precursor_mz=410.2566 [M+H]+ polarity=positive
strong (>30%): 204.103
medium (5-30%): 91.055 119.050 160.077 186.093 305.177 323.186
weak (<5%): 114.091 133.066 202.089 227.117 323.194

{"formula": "C23H31N5O2", "groups": "amide, tertiary amine, benzene ring, morpholine", "smiles": "CC1c2nnc(C3CCCC3)n2CCN1C(=O)c1ccccc1CN1CCOCC1", "instrument": "Bruker timsTOF Pro 2", "collision_energy": "40 eV", "ccs": "283.0"}
